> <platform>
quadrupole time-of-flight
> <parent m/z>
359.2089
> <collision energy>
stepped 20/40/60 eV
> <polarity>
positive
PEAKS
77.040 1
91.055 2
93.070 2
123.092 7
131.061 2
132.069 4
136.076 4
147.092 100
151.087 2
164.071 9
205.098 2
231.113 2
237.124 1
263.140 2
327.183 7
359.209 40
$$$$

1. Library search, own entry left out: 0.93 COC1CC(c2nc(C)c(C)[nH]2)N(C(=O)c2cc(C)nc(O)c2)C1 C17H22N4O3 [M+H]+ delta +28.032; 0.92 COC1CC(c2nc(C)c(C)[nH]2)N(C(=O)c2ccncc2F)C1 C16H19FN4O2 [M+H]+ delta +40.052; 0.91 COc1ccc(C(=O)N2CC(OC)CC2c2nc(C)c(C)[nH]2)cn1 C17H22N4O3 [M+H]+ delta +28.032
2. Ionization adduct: [M+H]+
3. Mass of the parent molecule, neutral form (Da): 358.2005
4. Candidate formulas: C19H26N4O3 (+3.2 ppm), C14H27ClN8O (+5.6 ppm), C18H31ClF4 (-9.5 ppm); 44 CHNOPSFCl formulas within 10 ppm
5. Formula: C19H26N4O3
6. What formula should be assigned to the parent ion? C19H27N4O3+
7. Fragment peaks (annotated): 327.183 C18H23N4O2+; 164.071 C9H10NO2+; 147.092 C9H11N2+
8. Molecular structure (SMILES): Cc1nc(C2CC(OC)CN2C(=O)c2cc(O)nc(C(C)C)c2)[nH]c1C
9. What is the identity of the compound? 4-[(2S,4R)-2-(4,5-dimethyl-1H-imidazol-2-yl)-4-methoxypyrrolidine-1-carbonyl]-6-(propan-2-yl)pyridin-2-ol
